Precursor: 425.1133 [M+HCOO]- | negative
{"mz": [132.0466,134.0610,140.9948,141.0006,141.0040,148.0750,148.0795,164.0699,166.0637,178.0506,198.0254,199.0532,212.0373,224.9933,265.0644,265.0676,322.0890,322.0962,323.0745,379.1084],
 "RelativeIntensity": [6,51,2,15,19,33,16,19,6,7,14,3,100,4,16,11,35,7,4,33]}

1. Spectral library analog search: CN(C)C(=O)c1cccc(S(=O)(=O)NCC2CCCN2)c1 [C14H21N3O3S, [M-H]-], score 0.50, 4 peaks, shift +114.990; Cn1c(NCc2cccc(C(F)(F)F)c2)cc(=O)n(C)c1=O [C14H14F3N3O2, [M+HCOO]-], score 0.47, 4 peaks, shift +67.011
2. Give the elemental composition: C16H20N4O5S
3. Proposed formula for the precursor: C17H21N4O7S-
4. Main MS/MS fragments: 379.1084 C16H19N4O5S-; 322.0890 C14H16N3O4S-; 265.0644 C12H13N2O3S-; 212.0373 C9H10NO3S-; 166.0637 C7H8N3O2-; 141.0006 C6H5O2S-; 134.0610 C8H8NO-; 132.0466 C8H6NO-
5. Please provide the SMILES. CNC(=O)c1ccc(S(=O)(=O)N2CC(OC)CC2c2nc(C)no2)cc1
6. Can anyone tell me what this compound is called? 4-{[(2R,4S)-4-methoxy-2-(3-methyl-1,2,4-oxadiazol-5-yl)pyrrolidin-1-yl]sulfonyl}-N-methylbenzamide
7. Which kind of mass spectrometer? Bruker timsTOF Pro 2
8. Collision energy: 40 eV
9. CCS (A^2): 194.8
